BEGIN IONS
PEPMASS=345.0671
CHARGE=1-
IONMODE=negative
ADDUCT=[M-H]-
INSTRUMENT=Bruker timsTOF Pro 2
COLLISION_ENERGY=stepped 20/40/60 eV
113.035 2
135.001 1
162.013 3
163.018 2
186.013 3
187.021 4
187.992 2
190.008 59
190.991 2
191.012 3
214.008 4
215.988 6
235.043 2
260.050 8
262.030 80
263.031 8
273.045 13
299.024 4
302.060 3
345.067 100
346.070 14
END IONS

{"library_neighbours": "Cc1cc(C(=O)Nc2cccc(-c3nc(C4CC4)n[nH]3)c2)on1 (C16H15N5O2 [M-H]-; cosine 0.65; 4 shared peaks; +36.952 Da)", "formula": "C15H14N4O4S", "fragments": "299.024 C13H7N4O3S-, 273.045 C12H9N4O2S-, 262.030 C11H8N3O3S-, 260.050 C12H10N3O2S-, 215.988 C9H2N3O2S-, 214.008 C10H4N3OS-, 190.008 C8H4N3OS-", "groups": "amide; carbamate; benzene ring; thiazole", "smiles": "CCOC(=O)Nc1nc2ccc(NC(=O)c3cc(C)no3)cc2s1"}
